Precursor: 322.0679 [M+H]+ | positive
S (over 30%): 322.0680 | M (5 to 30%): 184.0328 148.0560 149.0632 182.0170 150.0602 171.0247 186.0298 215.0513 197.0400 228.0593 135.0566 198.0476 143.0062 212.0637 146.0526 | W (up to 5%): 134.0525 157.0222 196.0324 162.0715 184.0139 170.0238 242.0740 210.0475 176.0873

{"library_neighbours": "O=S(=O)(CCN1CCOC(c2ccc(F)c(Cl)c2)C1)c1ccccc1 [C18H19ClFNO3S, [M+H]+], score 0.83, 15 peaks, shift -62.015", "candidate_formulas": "C14H12F5NS (-1.4 ppm), C13H17ClFNO3S (+1.4 ppm), C12H17FNO4PS (+2.0 ppm), C8H13Cl2N9O (-4.3 ppm), C9H16ClF3N3O2P (-4.5 ppm); 79 CHNOPSFCl formulas within 10 ppm", "formula": "C13H17ClFNO3S", "smiles": "CS(=O)(=O)CCN1CCOC(c2ccc(F)c(Cl)c2)C1", "name": "2-(3-chloro-4-fluorophenyl)-4-(2-methanesulfonylethyl)morpholine", "instrument": "Bruker timsTOF Pro 2", "collision_energy": "20/40/60 eV combined", "ccs": "173.3"}
